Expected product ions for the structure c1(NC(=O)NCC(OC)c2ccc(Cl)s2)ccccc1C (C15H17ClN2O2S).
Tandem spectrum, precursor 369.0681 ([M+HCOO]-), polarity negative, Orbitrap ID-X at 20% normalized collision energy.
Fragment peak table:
mass_to_charge <- c(44.9981, 157.9840, 323.0629, 106.0665, 41.9985, 291.0369, 149.0723, 287.0865, 122.0074, 255.0603, 154.0334)
i <- c(100, 39, 30, 28, 13, 7, 7, 6, 3, 3, 2)
